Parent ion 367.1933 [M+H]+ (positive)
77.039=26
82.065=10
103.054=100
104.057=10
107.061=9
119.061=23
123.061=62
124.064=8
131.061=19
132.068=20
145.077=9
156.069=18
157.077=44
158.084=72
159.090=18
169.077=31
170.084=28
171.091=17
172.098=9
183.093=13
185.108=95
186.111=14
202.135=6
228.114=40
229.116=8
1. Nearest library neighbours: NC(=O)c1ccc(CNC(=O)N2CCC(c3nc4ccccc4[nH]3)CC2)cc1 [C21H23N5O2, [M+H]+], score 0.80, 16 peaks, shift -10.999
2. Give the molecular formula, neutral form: C21H23FN4O
3. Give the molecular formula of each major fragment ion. 228.114 C13H14N3O+; 185.108 C12H13N2+; 170.084 C11H10N2+; 158.084 C10H10N2+; 157.077 C10H9N2+; 123.061 C8H8F+; 103.054 C8H7+; 77.039 C6H5+
4. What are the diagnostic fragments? 77.039 = phenyl
5. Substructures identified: urea, benzene ring, piperidine, imidazole, aryl fluoride
6. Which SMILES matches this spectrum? CC(NC(=O)N1CCC(c2nc3ccccc3[nH]2)CC1)c1ccc(F)cc1
7. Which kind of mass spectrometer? Bruker timsTOF Pro 2
8. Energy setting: 60 eV
9. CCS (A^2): 180.2
